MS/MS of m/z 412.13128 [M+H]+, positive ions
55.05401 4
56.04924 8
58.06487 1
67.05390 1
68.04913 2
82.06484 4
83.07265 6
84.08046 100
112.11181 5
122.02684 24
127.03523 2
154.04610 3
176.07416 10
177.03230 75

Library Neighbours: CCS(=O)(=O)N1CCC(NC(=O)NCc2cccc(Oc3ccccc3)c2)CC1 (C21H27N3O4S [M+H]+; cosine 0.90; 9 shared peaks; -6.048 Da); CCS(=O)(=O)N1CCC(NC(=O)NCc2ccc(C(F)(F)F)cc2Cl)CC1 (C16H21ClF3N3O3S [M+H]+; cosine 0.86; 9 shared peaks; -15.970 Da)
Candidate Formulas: C16H21F4N3O3S (+0.1 ppm), C22H22FN3S2 (+0.2 ppm), C15H23ClF5NO4 (+1.0 ppm), C13H25N5O6S2 (-1.5 ppm), C15H20F3N3O7 (-3.2 ppm); 95 CHNOPSFCl formulas within 5 ppm
Formula: C16H21F4N3O3S
Fragments: 177.03230 C8H5F4+, 176.07416 C7H14NO2S+, 122.02684 C3H8NO2S+, 84.08046 C5H10N+, 56.04924 C3H6N+
Diagnostic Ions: 84.08046 = tetrahydropyridinium (piperidine type)
Groups: sulfonamide, urea, benzene ring, piperidine, trifluoromethyl, aryl fluoride
Smiles: CCS(=O)(=O)N1CCC(NC(=O)NCc2ccc(F)cc2C(F)(F)F)CC1
Instrument: Orbitrap ID-X
Collision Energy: NCE 60
